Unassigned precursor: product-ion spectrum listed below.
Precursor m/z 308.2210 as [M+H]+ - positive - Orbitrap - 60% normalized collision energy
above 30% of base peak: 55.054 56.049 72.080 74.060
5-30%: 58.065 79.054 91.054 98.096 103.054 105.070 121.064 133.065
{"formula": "C18H29NO3", "name": "Levobetaxolol", "smiles": "N(CC(O)COc1ccc(CCOCC2CC2)cc1)C(C)C"}
